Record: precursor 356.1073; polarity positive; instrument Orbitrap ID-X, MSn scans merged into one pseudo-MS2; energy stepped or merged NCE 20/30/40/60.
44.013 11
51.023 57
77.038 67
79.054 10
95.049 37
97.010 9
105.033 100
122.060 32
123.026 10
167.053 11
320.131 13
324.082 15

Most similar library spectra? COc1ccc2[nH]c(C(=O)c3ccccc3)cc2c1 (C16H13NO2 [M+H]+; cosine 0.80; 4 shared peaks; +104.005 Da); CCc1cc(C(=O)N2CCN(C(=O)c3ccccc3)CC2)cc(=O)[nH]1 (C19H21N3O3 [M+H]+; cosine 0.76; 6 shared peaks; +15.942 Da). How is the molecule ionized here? [M+H]+. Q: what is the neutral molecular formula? C17H22ClNO3S. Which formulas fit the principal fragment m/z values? 122.060 C7H8NO+; 105.033 C7H5O+; 95.049 C6H7O+; 77.038 C6H5+; 51.023 C4H3+. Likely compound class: Benzene and substituted derivatives / Benzoic acids and derivatives. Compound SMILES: COC(=O)CCCCC1SCC(NC(=O)c2ccccc2)C1Cl.
